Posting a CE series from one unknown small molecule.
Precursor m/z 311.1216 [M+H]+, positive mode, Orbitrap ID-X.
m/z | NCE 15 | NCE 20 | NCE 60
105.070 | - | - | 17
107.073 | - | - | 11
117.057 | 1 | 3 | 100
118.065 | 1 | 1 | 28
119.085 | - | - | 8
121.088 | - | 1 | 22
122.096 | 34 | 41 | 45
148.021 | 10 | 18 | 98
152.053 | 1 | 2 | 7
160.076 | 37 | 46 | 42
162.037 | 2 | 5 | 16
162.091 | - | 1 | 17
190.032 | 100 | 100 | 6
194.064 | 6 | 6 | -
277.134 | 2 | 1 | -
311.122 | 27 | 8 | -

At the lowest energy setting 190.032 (C10H8NOS+) is the base peak; at the highest, 117.057 (C8H7N+) is.
- Product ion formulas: 190.032 C10H8NOS+; 162.091 C10H12NO+; 162.037 C9H8NS+; 160.076 C10H10NO+; 148.021 C8H6NS+; 122.096 C8H12N+; 121.088 C8H11N+; 118.065 C8H8N+
- Give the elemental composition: C18H18N2OS
- SMILES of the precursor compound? Cc1cc(C)cc(NC(=O)CSc2c[nH]c3ccccc23)c1
- What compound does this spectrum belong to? N-(3,5-dimethylphenyl)-2-(1H-indol-3-ylsulfanyl)acetamide
